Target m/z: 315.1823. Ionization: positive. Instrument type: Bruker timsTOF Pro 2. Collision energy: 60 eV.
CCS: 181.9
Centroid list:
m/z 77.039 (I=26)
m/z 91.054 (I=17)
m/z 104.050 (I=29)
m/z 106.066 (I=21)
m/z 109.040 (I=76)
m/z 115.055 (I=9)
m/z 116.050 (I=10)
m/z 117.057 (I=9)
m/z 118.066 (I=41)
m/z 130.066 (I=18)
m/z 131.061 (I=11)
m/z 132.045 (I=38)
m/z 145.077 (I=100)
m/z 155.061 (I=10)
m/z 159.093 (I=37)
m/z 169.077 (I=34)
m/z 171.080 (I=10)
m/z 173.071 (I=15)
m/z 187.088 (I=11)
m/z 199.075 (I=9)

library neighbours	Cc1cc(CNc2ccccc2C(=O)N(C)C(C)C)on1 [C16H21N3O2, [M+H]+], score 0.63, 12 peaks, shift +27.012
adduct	[M+H]+
candidate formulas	C17H22N4O2 (+2.4 ppm), C12H23ClN8 (+5.1 ppm), C12H28FN2O4P (-6.5 ppm), C10H27FN6S2 (+8.8 ppm), C10H27N4O5P (+9.9 ppm); 28 CHNOPSFCl formulas within 10 ppm
formula	C17H22N4O2
fragments	159.093 C10H11N2+; 145.077 C9H9N2+; 132.045 C8H6NO+; 118.066 C8H8N+; 109.040 C5H5N2O+; 106.066 C7H8N+; 104.050 C7H6N+; 77.039 C6H5+
smiles	Cc1cc(C(=O)Nc2cccc(CN)c2)n(C2CCOCC2)n1
